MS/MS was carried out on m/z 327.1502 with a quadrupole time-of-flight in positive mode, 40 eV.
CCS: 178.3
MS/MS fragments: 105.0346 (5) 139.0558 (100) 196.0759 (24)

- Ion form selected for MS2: [M+H]+
- So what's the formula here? C19H19FN2O2
- Elucidated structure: COc1ccc(CN2CCC3(C2)C(=O)Nc2ccccc23)cc1F
